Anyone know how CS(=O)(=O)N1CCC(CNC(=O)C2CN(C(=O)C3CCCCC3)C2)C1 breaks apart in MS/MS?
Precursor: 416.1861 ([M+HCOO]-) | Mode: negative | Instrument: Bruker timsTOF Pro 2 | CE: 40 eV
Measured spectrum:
370.1813 376 | 292.2037 1000 | 260.1086 91 | 231.0808 65 | 209.1290 63 | 166.1238 127 | 153.1037 94 | 126.0932 116
